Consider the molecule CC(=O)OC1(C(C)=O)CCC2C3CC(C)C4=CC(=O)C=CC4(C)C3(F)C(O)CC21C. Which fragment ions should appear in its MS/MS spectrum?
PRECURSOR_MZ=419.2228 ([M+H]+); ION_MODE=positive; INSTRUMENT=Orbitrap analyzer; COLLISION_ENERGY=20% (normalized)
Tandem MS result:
strong (>30%): 321.184 279.174
medium (5-30%): 303.174 297.185 237.127 185.096 161.096 135.080
